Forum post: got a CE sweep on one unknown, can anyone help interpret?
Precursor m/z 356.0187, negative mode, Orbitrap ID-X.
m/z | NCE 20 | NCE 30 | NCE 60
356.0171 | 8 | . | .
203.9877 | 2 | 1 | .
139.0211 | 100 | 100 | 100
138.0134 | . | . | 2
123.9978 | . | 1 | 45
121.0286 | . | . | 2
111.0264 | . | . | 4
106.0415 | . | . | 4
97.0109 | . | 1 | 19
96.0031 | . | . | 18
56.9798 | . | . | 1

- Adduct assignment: [M-H]-
- Which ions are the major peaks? 123.9978 C6H4OS-, 97.0109 C5H5S-, 96.0031 C5H4S-
- what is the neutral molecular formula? C15H16ClNO3S2
- Compound: N-(2-(5-acetylthiophen-2-yl)ethyl)-3-chloro-2-methylbenzenesulfonamide
- What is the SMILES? CC(=O)c1ccc(CCNS(=O)(=O)c2cccc(Cl)c2C)s1
